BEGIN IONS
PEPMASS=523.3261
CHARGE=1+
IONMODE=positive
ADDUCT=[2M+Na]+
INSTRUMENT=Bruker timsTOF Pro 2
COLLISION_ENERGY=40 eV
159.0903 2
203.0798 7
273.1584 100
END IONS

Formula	C14H22N2O2
Smiles	Cc1nc(C(=O)OCC(C)(C)C)c2n1CCCC2
